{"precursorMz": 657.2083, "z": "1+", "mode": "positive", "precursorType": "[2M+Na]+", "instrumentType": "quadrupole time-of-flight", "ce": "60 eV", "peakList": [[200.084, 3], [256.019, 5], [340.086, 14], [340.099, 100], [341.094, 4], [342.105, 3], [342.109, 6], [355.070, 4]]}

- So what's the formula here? C15H13F2N5O
- List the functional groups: amide; benzene ring; pyrazole
- Give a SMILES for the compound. n1cccn1-c1cccc(C(=O)Nc2ccn(CC(F)F)n2)c1
- Name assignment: N-[1-(2,2-difluoroethyl)-1H-pyrazol-3-yl]-3-(1H-pyrazol-1-yl)benzamide
